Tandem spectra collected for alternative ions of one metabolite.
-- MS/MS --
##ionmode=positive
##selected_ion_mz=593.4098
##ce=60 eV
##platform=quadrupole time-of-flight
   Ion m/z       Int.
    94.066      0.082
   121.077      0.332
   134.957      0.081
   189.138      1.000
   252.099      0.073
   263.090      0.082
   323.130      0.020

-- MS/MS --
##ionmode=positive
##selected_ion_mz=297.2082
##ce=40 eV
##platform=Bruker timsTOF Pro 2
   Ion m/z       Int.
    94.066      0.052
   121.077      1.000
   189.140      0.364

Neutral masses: 296.2013 from 593.4098 as [2M+H]+; 296.2009 from 297.2082 as [M+H]+.
{"formula": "C18H24N4", "fragments": "from the [2M+H]+ precursor, 189.138 C12H17N2+, 121.077 C7H9N2+, 94.066 C6H8N+", "smiles": "c1cncc(CNC2CCCc3cn(C4CCCC4)nc32)c1"}
